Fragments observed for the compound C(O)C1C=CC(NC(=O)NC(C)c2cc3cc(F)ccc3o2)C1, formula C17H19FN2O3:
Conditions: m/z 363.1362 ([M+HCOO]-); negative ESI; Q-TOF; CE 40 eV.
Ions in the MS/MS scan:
| m/z | rel. int. | ion |
|---|---|---|
| 96.032 | 13 |  |
| 97.041 | 17 | C4H5N2O- |
| 137.041 | 14 | C8H6FO- |
| 178.067 | 100 | C10H9FNO- |
| 193.099 | 22 |  |
